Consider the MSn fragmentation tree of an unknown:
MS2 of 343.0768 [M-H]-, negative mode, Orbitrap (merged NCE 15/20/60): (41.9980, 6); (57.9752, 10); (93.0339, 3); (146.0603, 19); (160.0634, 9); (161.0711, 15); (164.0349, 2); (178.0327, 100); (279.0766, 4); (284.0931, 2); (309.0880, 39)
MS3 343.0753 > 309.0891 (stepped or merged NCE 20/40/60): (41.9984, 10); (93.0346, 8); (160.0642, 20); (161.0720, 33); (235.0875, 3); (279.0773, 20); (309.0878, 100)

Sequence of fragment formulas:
C17H15N2O4S- -(H2S)-> C17H13N2O4-
formula: C17H16N2O4S
smiles: Cc1cc(C)c(O)c(NC(=S)NC(=O)c2ccc3c(c2)OCO3)c1
